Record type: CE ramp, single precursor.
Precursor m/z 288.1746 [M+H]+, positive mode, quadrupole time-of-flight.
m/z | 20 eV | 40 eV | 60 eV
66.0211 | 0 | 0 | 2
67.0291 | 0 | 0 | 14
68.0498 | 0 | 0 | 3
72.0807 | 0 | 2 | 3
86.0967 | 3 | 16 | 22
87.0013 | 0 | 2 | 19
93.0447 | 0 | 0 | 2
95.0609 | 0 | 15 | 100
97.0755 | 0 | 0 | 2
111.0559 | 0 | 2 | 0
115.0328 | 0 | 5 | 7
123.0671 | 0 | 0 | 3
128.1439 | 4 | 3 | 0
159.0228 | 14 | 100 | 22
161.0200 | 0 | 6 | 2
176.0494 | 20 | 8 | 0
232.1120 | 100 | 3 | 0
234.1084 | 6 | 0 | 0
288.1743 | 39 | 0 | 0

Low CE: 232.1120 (C9H18N3O2S+) most intense. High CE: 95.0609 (C5H7N2+) most intense.
1. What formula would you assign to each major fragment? 232.1120 C9H18N3O2S+, 95.0609 C5H7N2+, 87.0013 C2H3N2S+, 86.0967 C5H12N+, 67.0291 C3H3N2+
2. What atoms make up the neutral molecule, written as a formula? C13H25N3O2S
3. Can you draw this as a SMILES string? c1c(S(=O)(=O)N(CC(C)C)CC(C)C)ncn1CC
4. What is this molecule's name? 1-ethyl-N,N-bis(2-methylpropyl)-1H-imidazole-4-sulfonamide
